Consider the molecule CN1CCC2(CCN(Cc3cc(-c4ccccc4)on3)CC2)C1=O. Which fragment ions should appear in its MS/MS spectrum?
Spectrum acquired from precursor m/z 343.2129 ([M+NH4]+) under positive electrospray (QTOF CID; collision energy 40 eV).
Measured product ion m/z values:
# + (0-5%)
81.0705	202.0986	109.0656	284.1749
# ++ (5-30%)
140.1074	176.1191
# +++ (30-100%)
159.0923	98.0968
CCS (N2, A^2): 185.4
